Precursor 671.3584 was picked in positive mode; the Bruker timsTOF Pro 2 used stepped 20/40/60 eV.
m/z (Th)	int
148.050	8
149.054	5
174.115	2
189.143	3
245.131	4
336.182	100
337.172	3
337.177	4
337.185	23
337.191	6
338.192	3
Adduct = [2M+H]+
Formula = C19H21N5O
Precursor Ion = C38H43N10O2+
Groups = amide, tertiary amine, benzene ring, pyridine, piperazine
Smiles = CN1CCN(C(=O)c2ccc3nncn3c2)C(Cc2ccccc2)C1
Name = 2-benzyl-4-methyl-1-{[1,2,4]triazolo[4,3-a]pyridine-6-carbonyl}piperazine
